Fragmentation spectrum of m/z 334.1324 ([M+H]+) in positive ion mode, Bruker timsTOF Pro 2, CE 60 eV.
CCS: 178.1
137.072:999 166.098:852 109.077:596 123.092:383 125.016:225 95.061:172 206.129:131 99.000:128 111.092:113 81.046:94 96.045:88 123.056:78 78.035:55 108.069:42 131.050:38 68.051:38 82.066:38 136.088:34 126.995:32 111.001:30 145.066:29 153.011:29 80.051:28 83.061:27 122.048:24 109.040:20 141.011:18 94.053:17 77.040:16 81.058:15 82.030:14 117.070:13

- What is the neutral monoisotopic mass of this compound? 333.1244
- Best-fit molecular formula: C17H20ClN3O2
- Determine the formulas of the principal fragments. 166.098 C8H12N3O+; 137.072 C7H9N2O+; 125.016 C7H6Cl+; 109.077 C6H9N2+; 95.061 C5H7N2+
- Predicted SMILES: CCc1cc(C(=O)N2CCC(Oc3ccccc3Cl)C2)n(C)n1
- Proper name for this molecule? 5-[3-(2-chlorophenoxy)pyrrolidine-1-carbonyl]-3-ethyl-1-methyl-1H-pyrazole
